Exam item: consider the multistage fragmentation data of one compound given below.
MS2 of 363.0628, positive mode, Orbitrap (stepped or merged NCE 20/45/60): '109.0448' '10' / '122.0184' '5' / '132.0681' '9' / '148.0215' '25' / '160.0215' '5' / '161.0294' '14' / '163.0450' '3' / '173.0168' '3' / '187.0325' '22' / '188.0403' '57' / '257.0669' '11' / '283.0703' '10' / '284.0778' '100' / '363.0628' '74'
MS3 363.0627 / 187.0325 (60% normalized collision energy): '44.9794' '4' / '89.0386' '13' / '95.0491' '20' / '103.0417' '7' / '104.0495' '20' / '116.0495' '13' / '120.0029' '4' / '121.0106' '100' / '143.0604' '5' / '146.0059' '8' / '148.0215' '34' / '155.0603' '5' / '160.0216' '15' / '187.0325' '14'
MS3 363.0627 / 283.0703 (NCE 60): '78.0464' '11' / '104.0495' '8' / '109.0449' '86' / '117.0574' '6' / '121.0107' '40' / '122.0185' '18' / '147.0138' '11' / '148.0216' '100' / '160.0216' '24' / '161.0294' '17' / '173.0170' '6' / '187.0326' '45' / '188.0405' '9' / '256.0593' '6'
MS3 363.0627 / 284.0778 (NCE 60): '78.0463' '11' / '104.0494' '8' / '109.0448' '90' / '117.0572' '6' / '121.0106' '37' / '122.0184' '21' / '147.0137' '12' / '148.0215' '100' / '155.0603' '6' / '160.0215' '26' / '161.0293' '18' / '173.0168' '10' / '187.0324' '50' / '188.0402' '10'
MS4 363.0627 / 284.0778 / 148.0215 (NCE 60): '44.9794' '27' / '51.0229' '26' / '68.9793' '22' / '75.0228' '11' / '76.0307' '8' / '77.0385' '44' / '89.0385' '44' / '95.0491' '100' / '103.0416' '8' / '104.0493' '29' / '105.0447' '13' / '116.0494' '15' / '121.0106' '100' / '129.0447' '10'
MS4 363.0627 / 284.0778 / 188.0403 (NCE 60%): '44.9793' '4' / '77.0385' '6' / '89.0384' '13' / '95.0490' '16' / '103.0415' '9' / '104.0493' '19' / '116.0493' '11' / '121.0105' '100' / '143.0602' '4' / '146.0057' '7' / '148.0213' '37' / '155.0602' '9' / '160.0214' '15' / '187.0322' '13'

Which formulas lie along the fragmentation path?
C17H16FN2O2S2+, minus C7H9FO2S gives C10H7N2S+
C17H16FN2O2S2+, minus CH4O2S gives C16H12FN2S+
C17H16FN2O2S2+, minus CH3O2S gives C16H13FN2S+, minus C6H5F gives C10H8N2S+
Question: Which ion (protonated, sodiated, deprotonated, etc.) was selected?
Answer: [M+H]+
Question: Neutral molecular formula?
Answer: C17H15FN2O2S2
Question: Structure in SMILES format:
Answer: CS(=O)(=O)Nc1ccc(-c2csc(Cc3ccc(F)cc3)n2)cc1
